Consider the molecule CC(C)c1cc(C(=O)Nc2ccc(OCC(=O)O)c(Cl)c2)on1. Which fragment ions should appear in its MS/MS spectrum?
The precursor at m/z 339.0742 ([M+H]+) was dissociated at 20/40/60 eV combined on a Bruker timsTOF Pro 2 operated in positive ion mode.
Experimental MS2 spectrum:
[
68.0142/4
93.0582/7
110.0611/4
112.0769/16
128.0270/5
138.0550/7
142.0062/12
154.0069/5
156.0219/17
251.0223/24
293.0695/100
297.0270/7
339.0744/46
]
